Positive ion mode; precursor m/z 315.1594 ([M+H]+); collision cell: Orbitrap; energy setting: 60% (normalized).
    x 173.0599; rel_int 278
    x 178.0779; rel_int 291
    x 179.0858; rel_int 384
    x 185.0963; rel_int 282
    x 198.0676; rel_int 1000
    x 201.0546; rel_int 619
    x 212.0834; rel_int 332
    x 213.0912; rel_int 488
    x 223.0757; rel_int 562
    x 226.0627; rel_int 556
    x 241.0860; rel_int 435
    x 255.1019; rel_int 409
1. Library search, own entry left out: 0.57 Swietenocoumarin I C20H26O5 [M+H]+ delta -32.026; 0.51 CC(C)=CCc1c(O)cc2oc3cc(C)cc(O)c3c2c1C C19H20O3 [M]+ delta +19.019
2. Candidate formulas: C19H22O4 (+1.0 ppm), C12H28ClN2O3P (-1.5 ppm), C17H24F2OS (+1.7 ppm), C10H16F2N10 (-2.0 ppm), C12H19F5N4 (-2.8 ppm); 17 CHNOPSFCl formulas within 5 ppm
3. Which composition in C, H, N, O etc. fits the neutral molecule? C19H22O4
4. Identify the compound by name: Rutamarin alcohol
5. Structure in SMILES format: C=CC(C)(C)c1cc2cc3c(cc2oc1=O)OC(C(C)(C)O)C3
